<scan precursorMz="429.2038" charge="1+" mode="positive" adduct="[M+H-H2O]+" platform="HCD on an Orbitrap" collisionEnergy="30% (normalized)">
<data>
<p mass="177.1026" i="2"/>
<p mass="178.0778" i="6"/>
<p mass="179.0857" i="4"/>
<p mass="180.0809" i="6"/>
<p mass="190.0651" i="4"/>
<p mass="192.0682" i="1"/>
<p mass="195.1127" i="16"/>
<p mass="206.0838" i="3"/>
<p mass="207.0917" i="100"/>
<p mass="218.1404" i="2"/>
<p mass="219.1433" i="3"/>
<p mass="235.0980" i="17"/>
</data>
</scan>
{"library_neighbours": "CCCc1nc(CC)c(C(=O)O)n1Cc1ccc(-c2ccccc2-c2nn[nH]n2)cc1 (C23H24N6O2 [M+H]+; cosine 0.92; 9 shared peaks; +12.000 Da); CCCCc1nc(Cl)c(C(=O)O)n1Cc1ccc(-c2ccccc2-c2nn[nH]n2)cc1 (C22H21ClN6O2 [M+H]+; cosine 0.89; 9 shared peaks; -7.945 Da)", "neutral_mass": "446.2066", "formula": "C24H26N6O3", "fragments": "235.0980 C14H11N4+; 207.0917 C14H11N2+; 195.1127 C10H15N2O2+", "name": "Olmesartan", "smiles": "CCCc1nc(C(C)(C)O)c(C(=O)O)n1Cc1ccc(-c2ccccc2-c2nn[nH]n2)cc1"}
